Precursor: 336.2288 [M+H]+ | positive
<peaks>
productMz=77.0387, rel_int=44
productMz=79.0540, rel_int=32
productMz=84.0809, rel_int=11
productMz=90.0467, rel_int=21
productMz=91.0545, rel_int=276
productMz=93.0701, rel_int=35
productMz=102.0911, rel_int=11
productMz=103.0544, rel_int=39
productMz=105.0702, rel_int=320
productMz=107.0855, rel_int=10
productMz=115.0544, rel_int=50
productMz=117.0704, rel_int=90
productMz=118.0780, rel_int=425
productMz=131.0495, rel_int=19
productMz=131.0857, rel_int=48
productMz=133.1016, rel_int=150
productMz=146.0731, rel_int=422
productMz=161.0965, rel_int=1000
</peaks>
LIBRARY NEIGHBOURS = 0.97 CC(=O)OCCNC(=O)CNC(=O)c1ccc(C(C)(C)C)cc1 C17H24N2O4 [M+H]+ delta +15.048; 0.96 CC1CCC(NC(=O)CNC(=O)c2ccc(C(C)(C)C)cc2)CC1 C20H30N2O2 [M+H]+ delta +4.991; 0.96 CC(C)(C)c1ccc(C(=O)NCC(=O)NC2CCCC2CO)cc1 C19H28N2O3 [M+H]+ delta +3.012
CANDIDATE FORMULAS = C18H29N3O3 (+1.9 ppm), C13H30ClN7O (+4.4 ppm), C18H29F4N (-6.2 ppm), C15H33N3O3S (-8.2 ppm); 16 CHNOPSFCl formulas within 10 ppm
FORMULA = C18H29N3O3
PRECURSOR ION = C18H30N3O3+
RDBE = 6
SMILES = CN(C)CC(CO)NC(=O)CNC(=O)c1ccc(C(C)(C)C)cc1
INSTRUMENT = Bruker timsTOF Pro 2
COLLISION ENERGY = 60 eV
CCS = 189.8
